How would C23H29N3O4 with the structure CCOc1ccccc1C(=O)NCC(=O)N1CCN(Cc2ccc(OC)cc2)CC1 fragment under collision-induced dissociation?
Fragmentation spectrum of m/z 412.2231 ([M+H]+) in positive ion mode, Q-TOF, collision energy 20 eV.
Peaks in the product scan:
mz,intensity,formula
121.065,100,C8H9O+
206.082,18,C11H12NO3+
207.150,32,C12H19N2O+
326.138,9,
412.224,30,C23H30N3O4+
Collision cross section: 197.2
